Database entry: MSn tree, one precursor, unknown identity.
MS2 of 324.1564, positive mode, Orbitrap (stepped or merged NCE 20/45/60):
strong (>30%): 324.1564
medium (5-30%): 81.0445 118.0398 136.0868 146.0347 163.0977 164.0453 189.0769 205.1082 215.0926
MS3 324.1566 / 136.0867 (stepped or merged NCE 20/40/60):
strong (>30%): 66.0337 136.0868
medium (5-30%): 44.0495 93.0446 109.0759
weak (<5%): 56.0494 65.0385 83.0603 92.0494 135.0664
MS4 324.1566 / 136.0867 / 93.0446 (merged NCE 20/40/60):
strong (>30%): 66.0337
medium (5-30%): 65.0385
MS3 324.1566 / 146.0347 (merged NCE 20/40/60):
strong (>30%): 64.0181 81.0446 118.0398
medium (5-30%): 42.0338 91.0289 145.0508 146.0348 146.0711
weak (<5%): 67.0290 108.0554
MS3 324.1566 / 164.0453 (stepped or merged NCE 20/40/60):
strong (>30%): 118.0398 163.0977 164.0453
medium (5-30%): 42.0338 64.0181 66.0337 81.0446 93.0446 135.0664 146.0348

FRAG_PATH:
C16H18N7O+, minus C9H8N4O gives C7H10N3+, minus C2H5N gives C5H5N2+
C16H18N7O+, minus C9H14N4 gives C7H4N3O+
Which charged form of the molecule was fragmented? [M+H]+. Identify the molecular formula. C16H17N7O. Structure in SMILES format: Cc1cncnc1N1CCN(C(=O)c2ccc3nccn3n2)CC1.
